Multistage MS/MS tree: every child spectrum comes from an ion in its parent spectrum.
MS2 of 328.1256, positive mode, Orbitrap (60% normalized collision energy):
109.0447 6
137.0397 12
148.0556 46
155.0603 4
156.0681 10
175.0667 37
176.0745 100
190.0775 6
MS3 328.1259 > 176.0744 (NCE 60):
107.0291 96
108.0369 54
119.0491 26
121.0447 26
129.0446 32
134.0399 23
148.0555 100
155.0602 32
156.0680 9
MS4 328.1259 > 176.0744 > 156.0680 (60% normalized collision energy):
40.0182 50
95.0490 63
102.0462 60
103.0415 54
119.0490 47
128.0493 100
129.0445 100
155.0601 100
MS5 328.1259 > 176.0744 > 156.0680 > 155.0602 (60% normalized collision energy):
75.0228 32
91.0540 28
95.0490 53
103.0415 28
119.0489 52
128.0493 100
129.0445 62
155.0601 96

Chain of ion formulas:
C18H16F2N3O+ -(C8H7FNO)-> C10H9FN2+ -(FH)-> C10H8N2+ -(H)-> C10H7N2+
{"adduct": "[M+H]+", "formula": "C18H15F2N3O", "smiles": "Cc1ccc(F)cc1C(=O)NCc1ccc(-n2ccnc2)c(F)c1"}
